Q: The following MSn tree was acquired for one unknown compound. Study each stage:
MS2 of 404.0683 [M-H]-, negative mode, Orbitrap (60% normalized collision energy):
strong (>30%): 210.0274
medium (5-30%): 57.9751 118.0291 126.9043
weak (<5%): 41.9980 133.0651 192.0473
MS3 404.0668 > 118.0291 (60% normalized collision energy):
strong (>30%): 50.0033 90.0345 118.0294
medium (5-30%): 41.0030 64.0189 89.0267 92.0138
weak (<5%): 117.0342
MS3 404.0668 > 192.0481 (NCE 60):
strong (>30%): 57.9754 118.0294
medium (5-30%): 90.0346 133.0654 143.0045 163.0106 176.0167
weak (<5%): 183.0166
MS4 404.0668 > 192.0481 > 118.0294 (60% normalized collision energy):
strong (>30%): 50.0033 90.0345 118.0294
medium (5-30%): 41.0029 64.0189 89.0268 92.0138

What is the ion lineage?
C19H13F3N3O2S- -(C9H3F3N2O)-> C10H10NOS-
Q: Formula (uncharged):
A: C19H14F3N3O2S
Q: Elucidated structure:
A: CC1(C)C(=O)N(c2ccc(C#N)c(C(F)(F)F)c2)C(=S)N1c1ccc(O)cc1
